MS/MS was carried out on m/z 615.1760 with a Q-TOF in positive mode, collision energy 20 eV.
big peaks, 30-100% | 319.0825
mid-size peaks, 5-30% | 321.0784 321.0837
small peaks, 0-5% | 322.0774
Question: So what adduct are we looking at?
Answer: [2M+Na]+
Question: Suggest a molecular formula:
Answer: C14H17ClN2O3
